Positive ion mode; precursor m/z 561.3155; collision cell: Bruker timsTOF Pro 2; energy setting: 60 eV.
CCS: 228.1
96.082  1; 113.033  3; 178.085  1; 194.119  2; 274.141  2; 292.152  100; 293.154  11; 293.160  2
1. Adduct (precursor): [2M+Na]+
2. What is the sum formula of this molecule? C14H23NO4
3. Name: 4-[1-(2-methylpropyl)cyclobutanecarbonyl]morpholine-2-carboxylic acid
4. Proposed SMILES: CC(C)CC1(C(=O)N2CCOC(C(=O)O)C2)CCC1
